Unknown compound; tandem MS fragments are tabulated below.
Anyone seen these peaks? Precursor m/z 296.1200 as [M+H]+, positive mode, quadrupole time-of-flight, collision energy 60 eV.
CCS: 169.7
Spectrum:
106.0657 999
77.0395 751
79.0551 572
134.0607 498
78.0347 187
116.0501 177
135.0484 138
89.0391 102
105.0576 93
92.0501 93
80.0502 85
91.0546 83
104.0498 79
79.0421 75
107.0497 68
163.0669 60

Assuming [M+H]+, what neutral mass results? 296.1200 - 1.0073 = 295.1127 Da.
formula_candidates=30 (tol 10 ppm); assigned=C17H14FN3O; error=+2.1 ppm; rdbe=12
With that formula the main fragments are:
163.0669 C9H8FN2+, loss of C8H7NO
134.0607 C8H8NO+, loss of C9H7FN2
107.0497 C7H7O+, loss of C10H8FN3
105.0576 C7H7N+, loss of C10H8FN2O
104.0498 C7H6N+, loss of C10H9FN2O
91.0546 C7H7+, loss of C10H8FN3O; benzyl/tropylium
89.0391 C7H5+, loss of C10H10FN3O
Fragmentation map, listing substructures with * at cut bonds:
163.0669 *Nc1ccnc2c(F)cccc12
134.0607 *Cc1cccc(C(N)=O)c1
107.0497 *C(=O)c1cccc(*)c1
105.0576 *NCc1cccc(*)c1
Best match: NC(=O)c1cccc(CNc2ccnc3c(F)cccc23)c1 [C17H14FN3O]
